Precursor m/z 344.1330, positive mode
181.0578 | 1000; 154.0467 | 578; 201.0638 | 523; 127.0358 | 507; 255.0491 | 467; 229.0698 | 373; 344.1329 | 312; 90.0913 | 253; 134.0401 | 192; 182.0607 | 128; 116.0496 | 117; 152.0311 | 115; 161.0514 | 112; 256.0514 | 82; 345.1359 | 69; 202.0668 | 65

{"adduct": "[M+H]+", "formula": "C14H16F3N5O2", "rdbe": "8", "groups": "alcohol; urea; benzene ring; trifluoromethyl", "smiles": "CCC(CO)NC(=O)Nc1cn(-c2ccccc2C(F)(F)F)nn1", "name": "3-[(2S)-1-hydroxybutan-2-yl]-1-{1-[2-(trifluoromethyl)phenyl]-1H-1,2,3-triazol-4-yl}urea", "instrument": "Bruker timsTOF Pro 2", "collision_energy": "20/40/60 eV combined", "ccs": "175.2"}
